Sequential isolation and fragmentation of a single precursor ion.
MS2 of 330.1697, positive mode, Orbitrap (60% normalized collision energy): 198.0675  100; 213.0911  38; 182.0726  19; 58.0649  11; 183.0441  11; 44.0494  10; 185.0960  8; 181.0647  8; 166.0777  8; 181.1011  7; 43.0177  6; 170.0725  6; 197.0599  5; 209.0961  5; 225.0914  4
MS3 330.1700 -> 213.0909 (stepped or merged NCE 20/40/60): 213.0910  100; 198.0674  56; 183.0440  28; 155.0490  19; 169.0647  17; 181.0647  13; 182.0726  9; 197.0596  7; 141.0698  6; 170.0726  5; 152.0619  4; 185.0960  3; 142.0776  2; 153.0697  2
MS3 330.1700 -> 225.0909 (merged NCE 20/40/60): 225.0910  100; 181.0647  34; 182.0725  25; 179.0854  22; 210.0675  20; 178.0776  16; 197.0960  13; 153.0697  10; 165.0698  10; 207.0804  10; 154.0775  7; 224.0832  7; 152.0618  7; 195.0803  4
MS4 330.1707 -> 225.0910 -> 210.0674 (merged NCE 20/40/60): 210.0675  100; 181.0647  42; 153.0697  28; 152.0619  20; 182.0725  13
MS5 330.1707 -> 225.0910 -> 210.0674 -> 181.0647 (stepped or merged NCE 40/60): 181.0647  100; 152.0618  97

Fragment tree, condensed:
C19H24NO4+ -(C5H11NO2)-> C14H13O2+
C19H24NO4+ -(C4H11NO2)-> C15H13O2+ -(CH3)-> C14H10O2+ -(CHO)-> C13H9O+
1. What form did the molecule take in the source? [M+H]+
2. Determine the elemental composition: C19H23NO4
3. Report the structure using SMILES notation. COc1ccc2c3c1OC1CC(OC(C)=O)C=CC31CCN(C)C2
4. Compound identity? O-Acetylgalanthamine
